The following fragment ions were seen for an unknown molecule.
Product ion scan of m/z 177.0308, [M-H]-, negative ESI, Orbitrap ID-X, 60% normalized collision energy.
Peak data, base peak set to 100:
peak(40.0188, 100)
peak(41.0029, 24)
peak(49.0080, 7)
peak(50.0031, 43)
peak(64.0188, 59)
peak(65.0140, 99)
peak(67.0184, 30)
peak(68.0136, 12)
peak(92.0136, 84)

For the [M-H]- case the neutral comes to 177.0308 + 1.0073 = 178.0381 Da.
2 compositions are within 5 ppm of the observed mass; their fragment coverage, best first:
C8H6N2O3 +1.3 ppm, 100%
C6H8F2N2S +2.5 ppm, 67%
m/z 67.0184 fits C4H3O- from C8H6N2O3 but has no sub-formula in C6H8F2N2S.
Best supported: C8H6N2O3, mass error +1.3 ppm, RDBE 7.
Peak-by-peak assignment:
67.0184 C4H3O-, loss of C4H2N2O2
65.0140 C3HN2-, loss of C5H4O3
50.0031 C3N-, loss of C5H5NO3
49.0080 C4H-, loss of C4H4N2O3
Result: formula C8H6N2O3, SMILES O=C(O)c1cc(-c2ccco2)[nH]n1
